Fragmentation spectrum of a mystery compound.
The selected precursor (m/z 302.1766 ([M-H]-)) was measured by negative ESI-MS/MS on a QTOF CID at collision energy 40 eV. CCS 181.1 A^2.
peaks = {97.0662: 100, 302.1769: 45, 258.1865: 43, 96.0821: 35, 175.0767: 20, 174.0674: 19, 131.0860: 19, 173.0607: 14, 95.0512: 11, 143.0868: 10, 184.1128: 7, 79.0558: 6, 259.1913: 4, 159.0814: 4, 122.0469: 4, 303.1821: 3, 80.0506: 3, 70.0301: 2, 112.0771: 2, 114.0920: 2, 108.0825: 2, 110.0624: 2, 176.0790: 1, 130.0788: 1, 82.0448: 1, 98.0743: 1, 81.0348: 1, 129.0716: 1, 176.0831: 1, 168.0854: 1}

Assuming [M-H]-, subtracting the adduct gives 302.1766 + 1.0073 = 303.1839 Da for the neutral.
Against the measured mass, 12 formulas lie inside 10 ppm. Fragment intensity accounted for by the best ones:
C11H25N7OS -0.8 ppm, 73%
C18H25NO3 +1.4 ppm, 95%
C12H26N5O2P +4.8 ppm, 75%
C11H22FN7O2 +6.5 ppm, 75%
Best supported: C18H25NO3, mass error +1.4 ppm, RDBE 7.
Fragment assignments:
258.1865 C17H24NO-, loss of carbon dioxide (CO2)
175.0767 C11H11O2-, loss of C7H13NO
174.0674 C11H10O2-, loss of C7H14NO
173.0607 C11H9O2-, loss of C7H15NO
131.0860 C10H11-, loss of C8H13NO3
97.0662 C6H9O-, loss of C12H15NO2
96.0821 C6H10N-, loss of C12H14O3
Answer: C18H25NO3, CC1(C)CC(NCC2CCCc3ccc(C(=O)O)cc32)CO1
